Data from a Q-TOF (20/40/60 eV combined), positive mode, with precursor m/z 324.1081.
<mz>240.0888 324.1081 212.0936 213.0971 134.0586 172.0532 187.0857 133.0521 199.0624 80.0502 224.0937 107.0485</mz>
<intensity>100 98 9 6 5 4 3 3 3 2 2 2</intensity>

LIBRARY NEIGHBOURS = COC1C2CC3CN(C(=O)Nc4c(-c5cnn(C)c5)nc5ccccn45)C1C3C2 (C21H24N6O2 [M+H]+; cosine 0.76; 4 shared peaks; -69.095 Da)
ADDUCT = [M+H]+
FORMULA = C14H12F3N5O
FRAGMENTS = 240.0888 C12H10N5O+; 212.0936 C11H10N5+
RDBE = 10
SMILES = Cn1cnc2c(Nc3cccc(OCC(F)(F)F)c3)ncnc21
